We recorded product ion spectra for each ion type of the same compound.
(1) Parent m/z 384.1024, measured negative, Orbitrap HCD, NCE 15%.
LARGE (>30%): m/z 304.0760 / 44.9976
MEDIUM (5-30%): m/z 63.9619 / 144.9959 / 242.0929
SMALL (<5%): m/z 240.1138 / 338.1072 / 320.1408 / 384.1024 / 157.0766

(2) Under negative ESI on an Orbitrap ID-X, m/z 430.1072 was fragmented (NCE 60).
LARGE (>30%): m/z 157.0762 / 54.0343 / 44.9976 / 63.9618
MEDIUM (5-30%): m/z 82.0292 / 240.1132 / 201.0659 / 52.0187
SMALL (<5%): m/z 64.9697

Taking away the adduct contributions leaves 385.1097 from 384.1024 as [M-H]-, 385.1090 from 430.1072 as [M+HCOO]-.
{"formula": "C19H19N3O4S", "fragments": "from the [M-H]- precursor, 304.0760 C14H14N3O3S-; 240.1138 C14H14N3O-; 144.9959 C5H5O3S-; 63.9619 O2S-", "smiles": "Cn1nc(-c2ccccc2)cc1C(=O)N1CC(S(=O)(=O)Cc2ccco2)C1"}
